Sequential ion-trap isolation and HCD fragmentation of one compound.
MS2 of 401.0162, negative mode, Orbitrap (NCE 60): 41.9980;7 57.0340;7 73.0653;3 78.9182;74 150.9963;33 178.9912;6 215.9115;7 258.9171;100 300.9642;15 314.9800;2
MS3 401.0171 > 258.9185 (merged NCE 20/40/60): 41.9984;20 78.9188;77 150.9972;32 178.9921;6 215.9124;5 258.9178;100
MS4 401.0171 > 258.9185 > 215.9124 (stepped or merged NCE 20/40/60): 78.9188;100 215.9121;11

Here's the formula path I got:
C15H18BrN2O4S- -(C8H14O2)-> C7H4BrN2O2S- -(CHNO)-> C6H3BrNOS-
Determine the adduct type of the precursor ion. [M-H]-
Empirical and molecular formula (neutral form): C15H19BrN2O4S
2D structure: Cc1c(Br)sc2[nH]c(=O)n(C(C)(C)C(=O)OC(C)(C)C)c(=O)c12
